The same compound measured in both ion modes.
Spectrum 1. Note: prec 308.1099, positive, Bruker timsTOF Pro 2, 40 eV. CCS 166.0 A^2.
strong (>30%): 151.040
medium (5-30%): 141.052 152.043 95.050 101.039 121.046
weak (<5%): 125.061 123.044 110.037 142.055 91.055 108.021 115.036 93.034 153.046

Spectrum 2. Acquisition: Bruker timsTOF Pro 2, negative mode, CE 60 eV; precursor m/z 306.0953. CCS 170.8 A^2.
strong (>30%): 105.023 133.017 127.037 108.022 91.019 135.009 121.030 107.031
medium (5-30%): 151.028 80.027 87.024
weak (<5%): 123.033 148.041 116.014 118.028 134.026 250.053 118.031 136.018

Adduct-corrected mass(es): 307.1026 from 308.1099 as [M+H]+; 307.1026 from 306.0953 as [M-H]-.
formula	C16H15F2NO3
fragments	from the [M-H]- precursor, 135.009 C7H3O3-; 133.017 C7H3NO2-; 127.037 C7H5F2-; 108.022 C6H4O2-; 91.019 C6H3O-
smiles	COc1ccc(C(=O)NCCc2cccc(F)c2F)c(O)c1
